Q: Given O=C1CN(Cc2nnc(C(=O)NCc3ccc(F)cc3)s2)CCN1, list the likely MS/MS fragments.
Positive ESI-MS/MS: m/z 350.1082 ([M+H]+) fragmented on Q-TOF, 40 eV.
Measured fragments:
{"peaks": [[85.076, 100, "C4H9N2+"], [109.046, 8, "C7H6F+"], [113.071, 61, "C5H9N2O+"]]}
CCS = 193.6
